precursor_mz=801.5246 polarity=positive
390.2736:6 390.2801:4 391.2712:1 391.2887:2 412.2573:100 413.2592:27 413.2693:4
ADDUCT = [2M+Na]+
FORMULA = C22H35N3O3
PRECURSOR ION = C44H70N6NaO6+
RDBE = 7
INSTRUMENT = Bruker timsTOF Pro 2
COLLISION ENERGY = 20 eV
